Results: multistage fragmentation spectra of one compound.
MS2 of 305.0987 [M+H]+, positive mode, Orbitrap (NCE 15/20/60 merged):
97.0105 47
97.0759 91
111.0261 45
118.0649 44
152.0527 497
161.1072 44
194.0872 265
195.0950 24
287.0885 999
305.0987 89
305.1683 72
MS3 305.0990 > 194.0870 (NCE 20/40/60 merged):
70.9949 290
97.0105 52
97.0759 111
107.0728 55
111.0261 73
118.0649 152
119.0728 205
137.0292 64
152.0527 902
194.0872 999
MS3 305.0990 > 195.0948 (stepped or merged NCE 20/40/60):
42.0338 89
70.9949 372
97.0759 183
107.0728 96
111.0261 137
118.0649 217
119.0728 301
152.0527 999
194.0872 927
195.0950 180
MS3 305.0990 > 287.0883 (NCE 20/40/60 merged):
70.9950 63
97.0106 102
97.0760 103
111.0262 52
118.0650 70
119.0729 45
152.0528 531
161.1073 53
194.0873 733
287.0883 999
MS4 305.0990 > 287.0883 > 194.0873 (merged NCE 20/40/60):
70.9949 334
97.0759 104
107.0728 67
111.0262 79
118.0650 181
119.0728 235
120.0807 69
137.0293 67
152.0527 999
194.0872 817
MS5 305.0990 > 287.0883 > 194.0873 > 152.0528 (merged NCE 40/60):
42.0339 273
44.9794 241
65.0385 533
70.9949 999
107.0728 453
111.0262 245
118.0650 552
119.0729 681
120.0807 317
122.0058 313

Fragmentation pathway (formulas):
C12H21N2O3S2+ -(C2H7O3S)-> C10H14N2S+
C12H21N2O3S2+ -(C2H6O3S)-> C10H15N2S+
C12H21N2O3S2+ -(H2O)-> C12H19N2O2S2+ -(C2H5O2S)-> C10H14N2S+ -(C2H4N)-> C8H10NS+
Q: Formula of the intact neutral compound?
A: C12H20N2O3S2
Q: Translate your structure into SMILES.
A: CCS(=O)(=O)N1CCN(CC(O)c2cccs2)CC1
